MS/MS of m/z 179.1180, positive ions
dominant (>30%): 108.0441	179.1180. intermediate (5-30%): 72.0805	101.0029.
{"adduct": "[M+H]+", "formula": "C10H14N2O", "fragments": "108.0441 C6H6NO+; 72.0805 C4H10N+", "class": "Pyridinecarboxylic acids and derivatives", "name": "Nikethamide", "smiles": "CCN(CC)C(=O)c1cccnc1", "instrument": "Orbitrap ID-X", "collision_energy": "NCE 20%"}
